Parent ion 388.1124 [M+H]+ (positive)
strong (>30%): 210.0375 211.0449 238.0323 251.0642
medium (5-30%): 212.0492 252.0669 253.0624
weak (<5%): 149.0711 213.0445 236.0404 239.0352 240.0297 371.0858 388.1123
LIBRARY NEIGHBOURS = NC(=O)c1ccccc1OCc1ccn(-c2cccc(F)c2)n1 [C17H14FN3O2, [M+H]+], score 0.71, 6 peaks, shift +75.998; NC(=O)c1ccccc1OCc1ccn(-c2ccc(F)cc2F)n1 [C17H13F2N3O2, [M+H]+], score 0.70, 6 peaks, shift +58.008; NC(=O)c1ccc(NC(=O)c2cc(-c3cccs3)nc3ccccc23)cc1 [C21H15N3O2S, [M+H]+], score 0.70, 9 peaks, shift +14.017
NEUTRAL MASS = 387.1041
CANDIDATE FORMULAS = C19H18FN3O3S (-0.4 ppm), C22H17N3O2S (+2.5 ppm), C13H20ClF6NO3 (+4.0 ppm); 143 CHNOPSFCl formulas within 10 ppm
FORMULA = C22H17N3O2S
FRAGMENTS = 371.0858 C22H15N2O2S+; 251.0642 C15H11N2S+; 238.0323 C14H8NOS+; 236.0404 C14H8N2S+; 211.0449 C13H9NS+; 210.0375 C13H8NS+; 149.0711 C8H9N2O+
SMILES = c1ccsc1-c1cc(C(=O)N(C)c2ccc(C(N)=O)cc2)c2ccccc2n1
INSTRUMENT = Bruker timsTOF Pro 2
COLLISION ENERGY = 40 eV
CCS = 190.4
